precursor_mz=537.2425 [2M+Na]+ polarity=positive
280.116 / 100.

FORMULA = C12H19NO5
INSTRUMENT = Bruker timsTOF Pro 2
COLLISION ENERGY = 60 eV
CCS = 214.6
